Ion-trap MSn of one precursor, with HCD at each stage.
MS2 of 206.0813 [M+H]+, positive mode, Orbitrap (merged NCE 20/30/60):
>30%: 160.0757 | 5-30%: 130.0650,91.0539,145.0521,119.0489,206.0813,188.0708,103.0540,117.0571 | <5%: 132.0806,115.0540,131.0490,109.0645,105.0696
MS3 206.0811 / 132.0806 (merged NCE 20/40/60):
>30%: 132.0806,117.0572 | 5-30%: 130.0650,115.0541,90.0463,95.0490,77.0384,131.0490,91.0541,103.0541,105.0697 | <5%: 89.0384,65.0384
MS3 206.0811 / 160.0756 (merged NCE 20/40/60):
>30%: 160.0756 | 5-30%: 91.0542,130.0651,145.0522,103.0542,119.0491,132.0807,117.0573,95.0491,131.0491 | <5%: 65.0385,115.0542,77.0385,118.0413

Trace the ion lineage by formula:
C11H12NO3+, minus C2H2O3 gives C9H10N+
C11H12NO3+, minus CH2O2 gives C10H10NO+
formula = C11H11NO3
smiles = C(C(=O)O)N1CCc2ccccc2C1=O
